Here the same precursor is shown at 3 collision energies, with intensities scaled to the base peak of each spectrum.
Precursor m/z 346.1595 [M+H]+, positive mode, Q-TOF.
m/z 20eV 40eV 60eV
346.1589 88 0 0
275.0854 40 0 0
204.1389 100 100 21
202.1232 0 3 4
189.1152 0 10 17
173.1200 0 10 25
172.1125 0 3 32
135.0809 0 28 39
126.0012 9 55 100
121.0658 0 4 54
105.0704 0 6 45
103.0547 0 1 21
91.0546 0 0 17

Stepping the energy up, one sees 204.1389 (C13H18NO+) lose its lead to 126.0012 (C5H4NOS+).
Fragment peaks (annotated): 275.0854 C14H15N2O2S+; 204.1389 C13H18NO+; 189.1152 C12H15NO+; 173.1200 C12H15N+; 172.1125 C12H14N+; 135.0809 C9H11O+; 126.0012 C5H4NOS+; 121.0658 C8H9O+. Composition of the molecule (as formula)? C18H23N3O2S. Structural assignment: COc1ccc(C(CN2CCCC2)NC(=O)c2csnc2C)cc1.
